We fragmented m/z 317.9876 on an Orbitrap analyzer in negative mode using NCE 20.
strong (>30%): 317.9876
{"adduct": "[M-H]-", "neutral_mass": "318.9949", "formula": "C11H11Cl2N3O2S", "rdbe": "7"}
